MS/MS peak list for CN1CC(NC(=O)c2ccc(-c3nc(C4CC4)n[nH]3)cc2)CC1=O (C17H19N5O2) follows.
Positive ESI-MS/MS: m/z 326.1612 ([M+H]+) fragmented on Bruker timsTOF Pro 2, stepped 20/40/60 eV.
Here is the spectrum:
strong (>30%): 98.060 212.083 229.109
medium (5-30%): 184.088 186.103 326.162
weak (<5%): 104.050 117.045
